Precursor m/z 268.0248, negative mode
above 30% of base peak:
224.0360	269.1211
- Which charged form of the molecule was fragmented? [M-H]-
- Formula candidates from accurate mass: C12H9F2NO2S (-0.5 ppm), C8H8N5O4P (+2.6 ppm), C15H8FNOS (+3.8 ppm), C7H5ClFN9 (-7.3 ppm); 33 CHNOPSFCl formulas within 10 ppm
- Proposed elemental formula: C12H9F2NO2S
- PRECURSOR_FORMULA: C12H8F2NO2S-
- Enter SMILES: Cc1nc(-c2ccc(C(F)F)cc2)sc1C(=O)O
- Instrument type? Bruker timsTOF Pro 2
- Energy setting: 20 eV
- Collision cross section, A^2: 247.8
